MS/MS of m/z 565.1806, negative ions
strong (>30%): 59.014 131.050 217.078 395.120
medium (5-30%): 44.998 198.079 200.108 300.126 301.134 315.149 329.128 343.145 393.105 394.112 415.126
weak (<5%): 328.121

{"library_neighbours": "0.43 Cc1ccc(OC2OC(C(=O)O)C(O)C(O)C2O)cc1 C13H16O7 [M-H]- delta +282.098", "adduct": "[M+HCOO]-", "neutral_mass": "520.1821", "formula": "C26H27F3N2O6", "fragments": "343.145 C22H19N2O2-; 200.108 C13H14NO-; 131.050 C9H7O-; 59.014 C2H3O2-; 44.998 CHO2-", "rdbe": "13", "class": "N-alkylindoles", "smiles": "c1c(NC(=O)C2(c3ccc4c(c3)OC(F)(F)O4)CC2)c(F)cc2c1cc(C(C)(C)CO)n2CC(O)CO", "name": "Tezacaftor", "instrument": "Orbitrap ID-X", "collision_energy": "NCE 60%"}
